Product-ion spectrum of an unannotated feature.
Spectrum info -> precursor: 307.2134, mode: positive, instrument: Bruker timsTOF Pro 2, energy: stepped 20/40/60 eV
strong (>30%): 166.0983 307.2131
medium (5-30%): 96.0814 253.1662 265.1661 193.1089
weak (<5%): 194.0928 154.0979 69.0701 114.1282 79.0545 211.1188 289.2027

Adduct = [M+H]+
Fragments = 265.1661 C13H21N4O2+, 253.1662 C12H21N4O2+, 194.0928 C9H12N3O2+, 193.1089 C9H13N4O+, 166.0983 C8H12N3O+, 96.0814 C6H10N+
Neutral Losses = C3H6 (propene) to 265.1661
Formula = C16H26N4O2
Rdbe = 6
Groups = amide
Name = N-cyclobutyl-2-{3-oxo-2H,3H,5H,6H,7H,8H,9H-[1,2,4]triazolo[4,3-a]azepin-2-yl}-N-(propan-2-yl)acetamide
Smiles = CC(C)N(C(=O)Cn1nc2n(c1=O)CCCCC2)C1CCC1
